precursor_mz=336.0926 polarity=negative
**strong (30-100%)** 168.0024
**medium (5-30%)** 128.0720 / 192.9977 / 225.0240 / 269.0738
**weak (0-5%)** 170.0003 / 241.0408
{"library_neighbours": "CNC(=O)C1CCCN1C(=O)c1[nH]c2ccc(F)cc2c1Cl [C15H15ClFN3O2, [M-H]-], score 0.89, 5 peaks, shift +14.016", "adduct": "[M-H]-", "neutral_mass": "337.0993", "candidate_formulas": "C16H17ClFN3O2 (+1.6 ppm), C10H21F2NO7S (-2.4 ppm), C11H23ClF2NO4P (-6.7 ppm); 73 CHNOPSFCl formulas within 10 ppm", "formula": "C16H17ClFN3O2", "precursor_ion": "C16H16ClFN3O2-", "smiles": "CNC(=O)C1CCCCN1C(=O)c1[nH]c2ccc(F)cc2c1Cl", "instrument": "Bruker timsTOF Pro 2", "collision_energy": "40 eV", "ccs": "174.6"}
